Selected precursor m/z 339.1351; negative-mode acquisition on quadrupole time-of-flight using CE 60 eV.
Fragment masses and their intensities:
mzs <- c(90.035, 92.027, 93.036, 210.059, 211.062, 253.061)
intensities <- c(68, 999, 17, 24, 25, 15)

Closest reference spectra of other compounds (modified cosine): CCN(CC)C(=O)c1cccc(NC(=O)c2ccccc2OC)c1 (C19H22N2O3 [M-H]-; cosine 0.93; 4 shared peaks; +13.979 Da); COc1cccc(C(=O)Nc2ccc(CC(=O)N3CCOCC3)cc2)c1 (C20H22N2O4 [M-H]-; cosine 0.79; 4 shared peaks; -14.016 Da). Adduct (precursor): [M-H]-. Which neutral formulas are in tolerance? C19H20N2O4 (+0.2 ppm), C16H21FN2O5 (-3.2 ppm), C12H17FN8O3 (+4.7 ppm); 65 CHNOPSFCl formulas within 10 ppm. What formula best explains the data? C19H20N2O4. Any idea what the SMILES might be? NC(=O)c1cccc(NC(=O)c2cccc(OCC3CCCO3)c2)c1. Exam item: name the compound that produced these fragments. 3-{3-[(oxolan-2-yl)methoxy]benzamido}benzamide.
